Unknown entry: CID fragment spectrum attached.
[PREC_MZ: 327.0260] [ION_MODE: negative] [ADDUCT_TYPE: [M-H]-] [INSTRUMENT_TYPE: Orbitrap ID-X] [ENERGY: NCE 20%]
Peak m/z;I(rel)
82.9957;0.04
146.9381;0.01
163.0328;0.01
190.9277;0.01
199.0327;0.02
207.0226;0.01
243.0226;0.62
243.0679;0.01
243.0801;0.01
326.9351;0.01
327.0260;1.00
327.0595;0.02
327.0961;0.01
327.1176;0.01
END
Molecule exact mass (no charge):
328.0340
Formula, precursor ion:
C16H11N2O2S2-
Fragment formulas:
243.0226 C12H7N2O2S-, 82.9957 C4H3S-
The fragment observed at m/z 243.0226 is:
C12H7N2O2S-
Proposed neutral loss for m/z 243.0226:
C4H4S
Determine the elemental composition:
C16H12N2O2S2
What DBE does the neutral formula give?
12
Detected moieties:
amide; benzene ring; thiophene
Output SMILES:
O=C(Nc1ccccc1NC(=O)c1cccs1)c1cccs1
